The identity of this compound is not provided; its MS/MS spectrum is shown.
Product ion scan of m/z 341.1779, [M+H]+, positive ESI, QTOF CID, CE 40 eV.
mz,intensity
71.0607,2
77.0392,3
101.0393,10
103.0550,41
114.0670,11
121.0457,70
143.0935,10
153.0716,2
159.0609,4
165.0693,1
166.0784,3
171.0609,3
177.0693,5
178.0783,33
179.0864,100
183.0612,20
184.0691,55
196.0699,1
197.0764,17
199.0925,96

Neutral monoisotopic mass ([M+H]+): 341.1779 - 1.0073 = 340.1706 Da
44 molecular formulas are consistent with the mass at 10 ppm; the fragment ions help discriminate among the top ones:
C13H29ClN4O2S +1.9 ppm, 73%
C19H21FN4O +2.0 ppm, 100%
C12H18F2N10 +6.5 ppm, 95%
Evidence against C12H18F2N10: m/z 114.0670 is matched only by C4H8N3O+ from C19H21FN4O.
Most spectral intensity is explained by C19H21FN4O; it sits at +2.0 ppm with RDBE 11.
Interpreting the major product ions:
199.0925 C14H12F+, loss of C5H10N4O
197.0764 C14H10F+, loss of C5H12N4O
178.0783 C9H9FN3+, loss of C10H13NO
177.0693 C14H9+, loss of C5H13FN4O
143.0935 C5H11N4O+, loss of C14H11F
121.0457 C8H6F+, loss of C11H16N4O
114.0670 C4H8N3O+, loss of C15H14FN
Assign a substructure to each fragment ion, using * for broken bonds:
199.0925 *C(Cc1ccccc1)c1ccccc1F
197.0764 *C(Cc1ccccc1)c1ccccc1F
177.0693 *c1ccccc1C(*)Cc1ccccc1
143.0935 *NCc1nc(N(C)C)no1
Verdict: 5-({[1-(2-fluorophenyl)-2-phenylethyl]amino}methyl)-N,N-dimethyl-1,2,4-oxadiazol-3-amine, formula C19H21FN4O, SMILES CN(C)c1noc(CNC(Cc2ccccc2)c2ccccc2F)n1.
Why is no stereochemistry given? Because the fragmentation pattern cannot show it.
